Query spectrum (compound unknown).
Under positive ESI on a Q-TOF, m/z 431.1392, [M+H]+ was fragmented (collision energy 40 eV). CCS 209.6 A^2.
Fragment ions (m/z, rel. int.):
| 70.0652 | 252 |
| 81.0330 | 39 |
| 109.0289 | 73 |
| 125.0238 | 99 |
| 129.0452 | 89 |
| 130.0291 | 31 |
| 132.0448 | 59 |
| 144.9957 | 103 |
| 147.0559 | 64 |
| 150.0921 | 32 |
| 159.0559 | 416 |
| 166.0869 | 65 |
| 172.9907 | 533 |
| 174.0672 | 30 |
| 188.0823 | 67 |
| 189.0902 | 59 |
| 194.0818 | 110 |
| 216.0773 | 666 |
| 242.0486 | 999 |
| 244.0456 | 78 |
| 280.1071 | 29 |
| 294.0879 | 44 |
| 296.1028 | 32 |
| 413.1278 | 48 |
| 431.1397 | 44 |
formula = C20H22N4O5S
smiles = Cc1oc(C(=O)N(C)Cc2nc3ccccc3c(=O)[nH]2)cc1S(=O)(=O)N1CCCC1
name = N,5-dimethyl-N-[(4-oxo-3,4-dihydroquinazolin-2-yl)methyl]-4-(pyrrolidine-1-sulfonyl)furan-2-carboxamide
